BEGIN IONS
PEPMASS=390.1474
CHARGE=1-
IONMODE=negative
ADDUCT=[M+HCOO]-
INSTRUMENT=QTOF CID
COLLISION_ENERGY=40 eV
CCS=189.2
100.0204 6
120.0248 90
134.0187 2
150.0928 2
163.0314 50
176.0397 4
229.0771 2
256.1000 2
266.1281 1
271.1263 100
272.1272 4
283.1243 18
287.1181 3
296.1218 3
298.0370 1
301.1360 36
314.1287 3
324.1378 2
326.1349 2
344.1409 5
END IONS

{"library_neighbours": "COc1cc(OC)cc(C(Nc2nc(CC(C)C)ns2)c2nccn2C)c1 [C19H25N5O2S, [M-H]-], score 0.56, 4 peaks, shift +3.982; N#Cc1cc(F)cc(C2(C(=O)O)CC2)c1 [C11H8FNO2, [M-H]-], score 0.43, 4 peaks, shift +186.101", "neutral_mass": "345.1489", "candidate_formulas": "C18H20FN3O3 (+0.9 ppm), C12H21FN7O2P (+3.9 ppm), C18H20F5N (-6.9 ppm), C14H26ClF2NO4 (-7.7 ppm), C10H21F2N5O6 (+9.3 ppm); 56 CHNOPSFCl formulas within 10 ppm", "formula": "C18H20FN3O3", "smiles": "C1CC(C2OCCC2C(N)=O)CCN1C(=O)c1ccc(F)c(C#N)c1"}
